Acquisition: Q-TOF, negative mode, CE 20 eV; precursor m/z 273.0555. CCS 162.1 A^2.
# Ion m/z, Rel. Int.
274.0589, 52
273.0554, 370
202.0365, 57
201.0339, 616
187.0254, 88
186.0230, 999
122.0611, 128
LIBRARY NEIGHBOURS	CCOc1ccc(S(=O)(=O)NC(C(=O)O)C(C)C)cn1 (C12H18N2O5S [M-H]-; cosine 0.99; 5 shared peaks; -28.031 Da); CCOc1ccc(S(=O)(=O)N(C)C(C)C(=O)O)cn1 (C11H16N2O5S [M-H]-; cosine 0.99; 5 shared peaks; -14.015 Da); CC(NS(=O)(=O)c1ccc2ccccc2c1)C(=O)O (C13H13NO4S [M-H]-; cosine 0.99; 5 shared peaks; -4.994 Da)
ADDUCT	[M-H]-
FORMULA	C10H14N2O5S
SMILES	CCOc1ccc(S(=O)(=O)NC(C)C(=O)O)cn1
